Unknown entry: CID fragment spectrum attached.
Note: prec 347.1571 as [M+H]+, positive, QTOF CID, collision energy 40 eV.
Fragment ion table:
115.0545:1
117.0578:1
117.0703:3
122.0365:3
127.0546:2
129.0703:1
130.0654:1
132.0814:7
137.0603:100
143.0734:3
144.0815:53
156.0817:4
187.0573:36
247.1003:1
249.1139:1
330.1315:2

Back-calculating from [M+H]+, 347.1571 - 1.0073 yields a neutral mass of 346.1498 Da.
Taking C19H20F2N2O2 from the 66 candidates at 10 ppm (+1.6 ppm error, RDBE 10).
Fragment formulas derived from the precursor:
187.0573 C9H9F2O2+, loss of C10H12N2
156.0817 C8H11FNO+, loss of C11H10FNO
143.0734 C10H9N+, loss of C9H12F2NO2
137.0603 C8H9O2+, loss of C11H12F2N2
The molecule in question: {[4-(difluoromethoxy)-3-methoxyphenyl]methyl}[2-(1H-indol-3-yl)ethyl]amine (C19H20F2N2O2), SMILES COc1cc(CNCCc2c[nH]c3ccccc23)ccc1OC(F)F.
